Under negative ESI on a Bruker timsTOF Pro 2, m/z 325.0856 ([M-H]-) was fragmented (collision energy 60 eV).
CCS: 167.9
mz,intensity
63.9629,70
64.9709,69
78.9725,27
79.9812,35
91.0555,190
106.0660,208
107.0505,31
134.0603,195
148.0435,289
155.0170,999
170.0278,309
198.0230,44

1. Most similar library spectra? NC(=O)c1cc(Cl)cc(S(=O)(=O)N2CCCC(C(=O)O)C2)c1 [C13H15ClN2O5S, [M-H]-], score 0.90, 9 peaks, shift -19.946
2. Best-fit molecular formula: C14H18N2O5S
3. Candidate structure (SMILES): Cc1ccc(S(=O)(=O)N2CCCC(C(=O)O)C2)cc1C(N)=O
4. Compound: 1-(3-carbamoyl-4-methylbenzenesulfonyl)piperidine-3-carboxylic acid
